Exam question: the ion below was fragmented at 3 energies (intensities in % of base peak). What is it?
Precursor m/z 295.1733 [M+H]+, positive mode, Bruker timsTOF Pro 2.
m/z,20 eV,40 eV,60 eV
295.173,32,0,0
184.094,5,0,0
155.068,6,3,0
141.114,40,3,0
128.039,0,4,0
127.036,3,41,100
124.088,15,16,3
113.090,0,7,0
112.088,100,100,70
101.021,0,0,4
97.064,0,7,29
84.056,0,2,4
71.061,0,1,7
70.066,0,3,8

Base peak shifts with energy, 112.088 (C5H10N3+) first, then 127.036 (C7H5F2+) at the top of the ramp.
1. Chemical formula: C15H20F2N4
2. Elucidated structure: CCc1nnc(CNC(CC)c2cc(F)ccc2F)n1C
3. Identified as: [1-(2,5-difluorophenyl)propyl][(5-ethyl-4-methyl-4H-1,2,4-triazol-3-yl)methyl]amine
